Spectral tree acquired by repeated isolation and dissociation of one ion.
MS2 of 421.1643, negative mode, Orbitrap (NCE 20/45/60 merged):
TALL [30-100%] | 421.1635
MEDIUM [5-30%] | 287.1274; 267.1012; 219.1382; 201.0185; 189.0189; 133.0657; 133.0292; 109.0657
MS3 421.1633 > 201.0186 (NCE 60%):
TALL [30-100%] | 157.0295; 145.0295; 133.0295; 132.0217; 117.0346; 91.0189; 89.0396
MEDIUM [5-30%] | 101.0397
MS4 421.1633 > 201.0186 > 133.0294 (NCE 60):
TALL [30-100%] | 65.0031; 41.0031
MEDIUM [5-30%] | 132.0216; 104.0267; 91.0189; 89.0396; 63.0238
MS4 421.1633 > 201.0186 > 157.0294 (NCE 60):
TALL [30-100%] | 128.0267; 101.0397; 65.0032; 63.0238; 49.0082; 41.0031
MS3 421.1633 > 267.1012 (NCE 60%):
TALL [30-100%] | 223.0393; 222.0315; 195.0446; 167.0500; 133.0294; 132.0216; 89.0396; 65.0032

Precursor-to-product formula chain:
C25H25O6- -(C8H10O3)-> C17H15O3-
ADDUCT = [M-H]-
FORMULA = C25H26O6
CLASS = Isoflavans
NAME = 8-prenylluteone
SMILES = CC(C)=CCc1c(O)c(CC=C(C)C)c2occ(-c3ccc(O)cc3O)c(=O)c2c1O
